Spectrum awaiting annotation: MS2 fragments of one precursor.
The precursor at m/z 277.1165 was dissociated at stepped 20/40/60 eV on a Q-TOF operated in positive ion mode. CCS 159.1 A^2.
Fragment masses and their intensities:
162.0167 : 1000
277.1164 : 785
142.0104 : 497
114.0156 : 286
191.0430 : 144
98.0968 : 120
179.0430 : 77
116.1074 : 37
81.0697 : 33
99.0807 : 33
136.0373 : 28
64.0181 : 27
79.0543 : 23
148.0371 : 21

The [M+H]+ assignment implies a neutral mass of 277.1165 - 1.0073 = 276.1092 Da.
Elemental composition C12H15F3N2O2 (+2.4 ppm, RDBE 5), picked from 21 formulas within 10 ppm.
Diagnostic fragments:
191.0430 C7H6F3N2O+, loss of C5H10O
179.0430 C6H6F3N2O+, loss of C6H10O
162.0167 C6H3F3NO+, loss of C6H13NO
142.0104 C6H2F2NO+, loss of C6H14FNO
98.0968 C6H12N+, loss of C6H4F3NO2
Structural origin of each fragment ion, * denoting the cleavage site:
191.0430 *CNC(=O)c1ccc(C(F)(F)F)[nH]1
179.0430 *NC(=O)c1ccc(C(F)(F)F)[nH]1
162.0167 *C(=O)c1ccc(C(F)(F)F)[nH]1
Output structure CCC1(CNC(=O)c2ccc(C(F)(F)F)[nH]2)COC1, formula C12H15F3N2O2.
